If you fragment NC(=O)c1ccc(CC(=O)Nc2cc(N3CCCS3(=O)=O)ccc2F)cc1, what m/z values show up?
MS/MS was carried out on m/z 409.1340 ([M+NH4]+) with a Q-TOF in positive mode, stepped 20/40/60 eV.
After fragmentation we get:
- dominant (30-100%): 375.0817 [C18H16FN2O4S+],283.0883 [C16H12FN2O2+]
- intermediate (5-30%): 119.0501,145.0296,91.0545 [C7H7+],392.1077 [C18H19FN3O4S+],139.0673 [C7H8FN2+],165.0461 [C8H6FN2O+],311.1179,165.0821 [C9H10FN2+]
- minor (0-5%): 145.0766,110.0398 [C6H5FN+],283.1254,106.0648 [C7H8N+],139.0778,107.0516
